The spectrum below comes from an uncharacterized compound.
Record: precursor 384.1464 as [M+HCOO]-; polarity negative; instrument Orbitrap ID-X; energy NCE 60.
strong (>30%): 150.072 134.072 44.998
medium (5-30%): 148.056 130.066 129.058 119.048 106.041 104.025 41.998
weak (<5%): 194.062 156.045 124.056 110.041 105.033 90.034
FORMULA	C18H18FN5O
SMILES	Cn1cc(-c2nn(C)cc2C(=O)Nc2ccc(F)c(C3CC3)c2)cn1
